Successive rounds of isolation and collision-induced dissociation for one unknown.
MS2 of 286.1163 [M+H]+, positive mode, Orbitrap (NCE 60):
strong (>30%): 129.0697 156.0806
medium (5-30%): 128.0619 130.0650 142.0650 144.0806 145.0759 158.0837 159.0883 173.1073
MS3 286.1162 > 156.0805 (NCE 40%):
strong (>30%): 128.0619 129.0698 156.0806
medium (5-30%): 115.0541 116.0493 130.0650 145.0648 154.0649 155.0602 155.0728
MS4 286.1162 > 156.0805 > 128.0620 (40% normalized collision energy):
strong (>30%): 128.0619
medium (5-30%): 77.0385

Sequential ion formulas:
C13H15F3N3O+ -(C2H5F3N2O)-> C11H10N+ -(CH2N)-> C10H8+
1. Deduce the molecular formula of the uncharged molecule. C13H14F3N3O
2. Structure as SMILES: Nc1cc2c(cc1N)C1CC2CN(C(=O)C(F)(F)F)C1
